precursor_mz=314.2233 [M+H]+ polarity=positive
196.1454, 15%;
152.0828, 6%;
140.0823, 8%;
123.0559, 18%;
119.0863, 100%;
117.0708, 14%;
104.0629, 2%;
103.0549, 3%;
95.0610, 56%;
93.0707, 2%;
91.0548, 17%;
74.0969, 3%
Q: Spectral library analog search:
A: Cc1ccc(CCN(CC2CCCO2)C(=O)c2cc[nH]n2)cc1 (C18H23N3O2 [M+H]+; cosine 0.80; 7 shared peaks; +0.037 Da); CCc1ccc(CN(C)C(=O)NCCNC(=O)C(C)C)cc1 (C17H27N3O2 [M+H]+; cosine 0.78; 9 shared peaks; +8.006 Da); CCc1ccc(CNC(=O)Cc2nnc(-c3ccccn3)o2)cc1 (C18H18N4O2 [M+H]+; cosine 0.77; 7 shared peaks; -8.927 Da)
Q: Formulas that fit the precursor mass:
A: C11H29ClFN7 (+1.0 ppm), C19H27N3O (+2.0 ppm), C17H32NO2P (-3.3 ppm), C13H29F2N3O3 (-5.3 ppm); 11 CHNOPSFCl formulas within 10 ppm
Q: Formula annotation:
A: C19H27N3O
Q: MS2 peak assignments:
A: 196.1454 C10H18N3O+, 123.0559 C6H7N2O+, 119.0863 C9H11+, 95.0610 C5H7N2+, 91.0548 C7H7+
Q: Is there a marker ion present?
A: 91.0548 = benzyl/tropylium
Q: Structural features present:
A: amide, benzene ring, pyrazole
Q: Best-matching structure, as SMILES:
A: Cc1ccccc1C(C)N(CC(C)C)C(=O)Cc1cnn(C)c1
Q: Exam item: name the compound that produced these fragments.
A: 2-(1-methyl-1H-pyrazol-4-yl)-N-[1-(2-methylphenyl)ethyl]-N-(2-methylpropyl)acetamide
Q: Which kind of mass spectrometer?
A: Bruker timsTOF Pro 2
Q: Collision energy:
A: 40 eV
Q: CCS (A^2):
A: 183.2
